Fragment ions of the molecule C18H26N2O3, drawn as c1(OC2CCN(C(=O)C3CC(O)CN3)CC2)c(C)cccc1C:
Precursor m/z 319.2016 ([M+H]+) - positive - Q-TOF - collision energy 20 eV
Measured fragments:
strong (>30%): 319.203 [C18H27N2O3+] 206.155 [C13H20NO+] 86.061 [C4H8NO+]
medium (5-30%): 84.082 [C5H10N+]
weak (<5%): 68.050 [C4H6N+]
